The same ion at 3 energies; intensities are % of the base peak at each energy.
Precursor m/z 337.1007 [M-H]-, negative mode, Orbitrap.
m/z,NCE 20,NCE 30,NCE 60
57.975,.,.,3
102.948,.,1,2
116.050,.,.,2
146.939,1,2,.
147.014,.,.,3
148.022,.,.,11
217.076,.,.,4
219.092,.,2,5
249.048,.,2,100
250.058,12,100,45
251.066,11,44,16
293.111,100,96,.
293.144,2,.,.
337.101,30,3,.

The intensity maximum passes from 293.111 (C18H17N2S-) at low energy to 249.048 (C15H9N2S-) at high energy.
{"formula": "C19H18N2O2S", "name": "2-[(4,5-diphenyl-1H-imidazol-2-yl)sulfanyl]butanoic acid", "smiles": "CCC(Sc1nc(-c2ccccc2)c(-c2ccccc2)[nH]1)C(=O)O"}
